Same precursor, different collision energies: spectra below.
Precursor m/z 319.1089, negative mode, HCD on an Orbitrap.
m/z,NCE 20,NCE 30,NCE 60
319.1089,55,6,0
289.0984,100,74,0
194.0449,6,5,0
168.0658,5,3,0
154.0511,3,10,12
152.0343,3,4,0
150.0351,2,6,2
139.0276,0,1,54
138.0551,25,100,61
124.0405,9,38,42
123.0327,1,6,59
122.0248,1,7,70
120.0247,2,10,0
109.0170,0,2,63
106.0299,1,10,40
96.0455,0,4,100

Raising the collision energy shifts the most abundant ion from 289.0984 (C15H14FN2O3-) to 96.0455 (C5H6NO-).
Question: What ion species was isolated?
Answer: [M-H]-
Question: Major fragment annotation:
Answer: 289.0984 C15H14FN2O3-, 154.0511 C7H8NO3-, 139.0276 C6H5NO3-, 138.0551 C7H8NO2-, 124.0405 C6H6NO2-, 123.0327 C6H5NO2-, 122.0248 C6H4NO2-, 109.0170 C5H3NO2-
Question: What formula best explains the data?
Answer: C16H17FN2O4
Question: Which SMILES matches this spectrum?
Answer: COc1cn(CC(=O)NCc2ccc(F)cc2)c(CO)cc1=O
